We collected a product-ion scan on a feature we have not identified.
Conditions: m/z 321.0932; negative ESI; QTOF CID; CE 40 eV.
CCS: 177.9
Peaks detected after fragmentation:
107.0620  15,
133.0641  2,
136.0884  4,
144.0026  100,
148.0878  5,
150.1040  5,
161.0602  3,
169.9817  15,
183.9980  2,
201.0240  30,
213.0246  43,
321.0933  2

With [M-H]- as the ion type, we get M = 321.0932 + 1.0073 = 322.1005.
A 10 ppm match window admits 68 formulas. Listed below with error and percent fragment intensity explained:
C15H16ClFN4O +2.5 ppm, 100%
C15H19ClN4S -4.4 ppm, 100%
C15H18N2O4S +5.4 ppm, 100%
Explained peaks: C15H16ClFN4O ties C15H19ClN4S. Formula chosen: C15H16ClFN4O (+2.5 ppm, RDBE 9).
Going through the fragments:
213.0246 C9H7ClFN2O-, loss of C6H8N2
201.0240 C8H7ClFN2O-, loss of C7H8N2
169.9817 C7H2ClFNO-, loss of C8H13N3
150.1040 C8H12N3-, loss of C7H3ClFNO
148.0878 C8H10N3-, loss of C7H5ClFNO
144.0026 C6H4ClFN-, loss of C9H11N3O
136.0884 C7H10N3-, loss of C8H5ClFNO
107.0620 C6H7N2-, loss of C9H8ClFN2O
Fragment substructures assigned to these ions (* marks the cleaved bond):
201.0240 *N(*)CC(=O)Nc1ccc(Cl)c(F)c1
169.9817 *C(=O)Nc1ccc(Cl)c(F)c1
150.1040 *CN1Cc2c[nH]nc2C(C)C1
148.0878 *CN1Cc2c[nH]nc2C(C)C1
Record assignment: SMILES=CC1CN(CC(=O)Nc2ccc(Cl)c(F)c2)Cc2c[nH]nc21; formula=C15H16ClFN4O
